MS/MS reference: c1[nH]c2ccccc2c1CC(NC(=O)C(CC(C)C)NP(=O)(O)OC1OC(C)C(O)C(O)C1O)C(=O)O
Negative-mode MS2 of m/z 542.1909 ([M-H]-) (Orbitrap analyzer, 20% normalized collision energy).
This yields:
78.9587 16
96.9693 23
192.0421 2
378.1205 100
396.1309 13
542.1885 58
